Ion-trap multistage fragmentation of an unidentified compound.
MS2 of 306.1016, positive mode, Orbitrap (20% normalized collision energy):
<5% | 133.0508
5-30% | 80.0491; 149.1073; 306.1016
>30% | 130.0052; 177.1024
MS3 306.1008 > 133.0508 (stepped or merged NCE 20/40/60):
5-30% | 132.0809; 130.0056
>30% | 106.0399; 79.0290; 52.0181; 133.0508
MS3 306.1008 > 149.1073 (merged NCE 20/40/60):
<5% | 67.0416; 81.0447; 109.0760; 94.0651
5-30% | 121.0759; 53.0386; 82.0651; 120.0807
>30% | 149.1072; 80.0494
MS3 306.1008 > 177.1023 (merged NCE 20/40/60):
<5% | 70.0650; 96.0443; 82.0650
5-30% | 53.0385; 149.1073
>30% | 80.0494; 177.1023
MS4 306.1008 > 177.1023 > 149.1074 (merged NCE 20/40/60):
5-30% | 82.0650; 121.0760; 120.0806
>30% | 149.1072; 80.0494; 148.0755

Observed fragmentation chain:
C15H17ClN3O2+ -(C6H4ClNO2)-> C9H13N2+
C15H17ClN3O2+ -(C5H4ClNO)-> C10H13N2O+ -(CO)-> C9H13N2+
Which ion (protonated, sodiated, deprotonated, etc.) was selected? [M+H]+. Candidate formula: C15H16ClN3O2. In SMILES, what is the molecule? O=C(Cn1cccc1)N1CCC(Oc2ccncc2Cl)C1.
